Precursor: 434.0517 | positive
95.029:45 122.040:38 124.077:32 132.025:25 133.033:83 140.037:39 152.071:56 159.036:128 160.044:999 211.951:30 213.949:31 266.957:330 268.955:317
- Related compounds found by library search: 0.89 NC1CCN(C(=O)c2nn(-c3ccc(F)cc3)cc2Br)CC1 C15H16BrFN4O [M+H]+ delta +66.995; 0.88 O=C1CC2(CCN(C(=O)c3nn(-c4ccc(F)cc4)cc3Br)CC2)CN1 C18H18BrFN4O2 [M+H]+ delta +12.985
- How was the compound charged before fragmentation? [M+H]+
- How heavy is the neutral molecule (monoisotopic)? 433.0437
- Elemental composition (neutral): C19H17BrFN3O3
- Formula, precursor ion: C19H18BrFN3O3+
- Write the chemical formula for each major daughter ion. 266.957 C10H5BrFN2O+, 160.044 C9H5FN2+, 159.036 C9H4FN2+, 140.037 C9H4N2+, 95.029 C6H4F+
- Putative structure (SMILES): COc1cc(C)c(NC(=O)c2nn(-c3ccccc3F)cc2Br)cc1OC
- Instrument: Bruker timsTOF Pro 2
- CE: 60 eV
- Collision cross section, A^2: 195.5
